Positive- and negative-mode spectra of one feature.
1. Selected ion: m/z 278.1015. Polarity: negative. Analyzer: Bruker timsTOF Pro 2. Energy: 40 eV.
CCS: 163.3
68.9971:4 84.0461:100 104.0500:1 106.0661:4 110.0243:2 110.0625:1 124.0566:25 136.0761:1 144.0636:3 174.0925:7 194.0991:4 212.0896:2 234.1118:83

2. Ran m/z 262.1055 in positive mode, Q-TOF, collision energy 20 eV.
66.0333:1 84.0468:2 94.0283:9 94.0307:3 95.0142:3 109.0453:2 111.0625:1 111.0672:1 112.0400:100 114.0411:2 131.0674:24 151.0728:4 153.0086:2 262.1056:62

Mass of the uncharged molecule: 279.1088 from 278.1015 as [M-H]-, 279.1088 from 262.1055 as [M+H-H2O]+.
Question: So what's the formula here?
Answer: C12H16F3NO3
Question: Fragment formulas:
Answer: from the [M+H-H2O]+ precursor, 151.0728 C7H10F3+; 131.0674 C7H9F2+; 112.0400 C5H6NO2+; 94.0283 C5H4NO+
Question: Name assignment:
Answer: 2-{[3-(trifluoromethyl)cyclohexyl]carbamoyl}cyclopropane-1-carboxylic acid
Question: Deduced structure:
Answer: O=C(O)C1CC1C(=O)NC1CCCC(C(F)(F)F)C1
